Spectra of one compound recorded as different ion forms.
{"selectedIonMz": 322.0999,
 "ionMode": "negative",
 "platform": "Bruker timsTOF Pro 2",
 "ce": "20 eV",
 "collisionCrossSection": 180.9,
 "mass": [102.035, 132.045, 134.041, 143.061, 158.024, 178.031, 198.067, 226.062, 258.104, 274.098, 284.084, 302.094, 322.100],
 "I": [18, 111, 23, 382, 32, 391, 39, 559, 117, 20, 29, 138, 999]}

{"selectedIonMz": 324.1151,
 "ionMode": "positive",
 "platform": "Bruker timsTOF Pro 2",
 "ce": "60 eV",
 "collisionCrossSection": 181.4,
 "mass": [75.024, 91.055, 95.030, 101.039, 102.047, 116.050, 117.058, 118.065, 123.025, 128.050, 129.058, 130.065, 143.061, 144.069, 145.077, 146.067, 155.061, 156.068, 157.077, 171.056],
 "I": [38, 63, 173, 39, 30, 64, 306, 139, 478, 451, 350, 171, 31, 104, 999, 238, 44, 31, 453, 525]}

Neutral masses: 323.1072 from 322.0999 as [M-H]-, 323.1078 from 324.1151 as [M+H]+.
1. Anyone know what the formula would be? C18H14FN3O2
2. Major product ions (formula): from the [M-H]- precursor, 302.094 C18H12N3O2-; 258.104 C17H12N3-; 226.062 C12H8N3O2-; 178.031 C9H5FNO2-; 143.061 C9H7N2-
3. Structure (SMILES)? O=C(CNC(=O)c1ccccc1F)Nc1ccc2ncccc2c1
4. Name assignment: 2-[(2-fluorophenyl)formamido]-N-(quinolin-6-yl)acetamide
